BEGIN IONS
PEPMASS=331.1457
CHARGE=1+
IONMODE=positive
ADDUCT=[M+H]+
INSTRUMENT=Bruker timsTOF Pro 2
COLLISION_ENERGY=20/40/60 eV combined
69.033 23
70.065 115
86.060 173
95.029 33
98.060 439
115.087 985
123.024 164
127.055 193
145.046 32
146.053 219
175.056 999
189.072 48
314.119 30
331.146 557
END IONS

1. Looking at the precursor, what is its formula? C18H20FN2O3+
2. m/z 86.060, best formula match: C4H8NO+
3. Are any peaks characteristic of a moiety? 70.065 = pyrrolinium (proline/pyrrolidine immonium)
4. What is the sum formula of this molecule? C18H19FN2O3
5. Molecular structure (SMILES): NC(=O)C1CCN(C(=O)CCc2ccc(-c3ccccc3F)o2)C1
6. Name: 1-{3-[5-(2-fluorophenyl)furan-2-yl]propanoyl}pyrrolidine-3-carboxamide
